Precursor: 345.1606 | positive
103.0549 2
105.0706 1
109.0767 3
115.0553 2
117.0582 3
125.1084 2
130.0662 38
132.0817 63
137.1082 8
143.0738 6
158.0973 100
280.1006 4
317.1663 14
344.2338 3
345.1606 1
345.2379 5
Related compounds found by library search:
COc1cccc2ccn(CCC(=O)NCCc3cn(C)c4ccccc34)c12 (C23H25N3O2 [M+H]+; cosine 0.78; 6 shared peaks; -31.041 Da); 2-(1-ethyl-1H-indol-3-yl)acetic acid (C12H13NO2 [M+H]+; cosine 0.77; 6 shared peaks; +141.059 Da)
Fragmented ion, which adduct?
[M+H-NH3]+
Possible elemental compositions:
C22H23N3O2 (+2.3 ppm), C12H30ClFN5O2P (-3.0 ppm), C12H29F2N5OS2 (+4.7 ppm), C9H28ClN9O2S (+6.5 ppm); 57 CHNOPSFCl formulas within 10 ppm
Write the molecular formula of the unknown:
C22H23N3O2
Give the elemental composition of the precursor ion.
C22H21N2O2+
Characteristic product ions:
130.0662 = indolylmethyl (quinolinium)
Index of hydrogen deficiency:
13
What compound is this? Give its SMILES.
CCn1cc(CC(=O)N2Cc3ccccc3CC2C(N)=O)c2ccccc21
Name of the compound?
(3S)-2-[2-(1-ethyl-1H-indol-3-yl)acetyl]-1,2,3,4-tetrahydroisoquinoline-3-carboxamide
Which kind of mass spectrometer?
Bruker timsTOF Pro 2
Energy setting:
stepped 20/40/60 eV
Collision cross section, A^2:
189.1
